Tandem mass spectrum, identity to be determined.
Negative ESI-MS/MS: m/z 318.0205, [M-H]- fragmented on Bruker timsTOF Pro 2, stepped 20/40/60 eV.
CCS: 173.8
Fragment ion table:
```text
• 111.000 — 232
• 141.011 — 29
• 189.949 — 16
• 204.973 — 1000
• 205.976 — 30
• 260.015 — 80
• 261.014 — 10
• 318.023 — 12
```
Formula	C12H14ClNO5S
Smiles	C=CCN(CC(=O)O)S(=O)(=O)c1ccc(OC)c(Cl)c1
